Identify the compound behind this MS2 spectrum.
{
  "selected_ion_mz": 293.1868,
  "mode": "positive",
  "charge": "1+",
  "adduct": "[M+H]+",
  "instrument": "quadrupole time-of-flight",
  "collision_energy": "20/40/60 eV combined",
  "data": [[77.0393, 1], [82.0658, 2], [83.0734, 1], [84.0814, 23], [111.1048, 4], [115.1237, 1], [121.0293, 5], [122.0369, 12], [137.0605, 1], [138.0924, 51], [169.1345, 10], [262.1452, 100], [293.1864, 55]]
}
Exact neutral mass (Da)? 292.1787
Elemental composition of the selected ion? C16H25N2O3+
Which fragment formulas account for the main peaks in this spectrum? 262.1452 C15H20NO3+, 169.1345 C9H17N2O+, 138.0924 C8H12NO+, 122.0369 C7H6O2+, 121.0293 C7H5O2+, 111.1048 C7H13N+, 84.0814 C5H10N+
Propose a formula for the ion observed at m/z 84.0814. C5H10N+
Precursor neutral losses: CH5N (methylamine) to 262.1452
What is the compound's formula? C16H24N2O3
RDBE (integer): 6
What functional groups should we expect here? amide; methoxy; secondary amine; benzene ring; pyrrolidine
Report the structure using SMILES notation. CNCC1CCCN1C(=O)CCOc1ccccc1OC
